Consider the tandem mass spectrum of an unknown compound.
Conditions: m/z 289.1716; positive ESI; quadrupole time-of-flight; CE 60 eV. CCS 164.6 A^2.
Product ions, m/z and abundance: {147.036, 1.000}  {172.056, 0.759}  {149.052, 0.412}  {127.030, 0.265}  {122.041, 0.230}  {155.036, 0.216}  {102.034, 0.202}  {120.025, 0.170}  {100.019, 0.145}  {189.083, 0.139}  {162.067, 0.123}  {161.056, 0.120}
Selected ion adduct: [M+H]+
Assigned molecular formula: C17H21FN2O
Best-matching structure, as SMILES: N#Cc1c(F)cccc1N1CCCC1C1CCCCC1O
Name: 2-fluoro-6-[2-(2-hydroxycyclohexyl)pyrrolidin-1-yl]benzonitrile
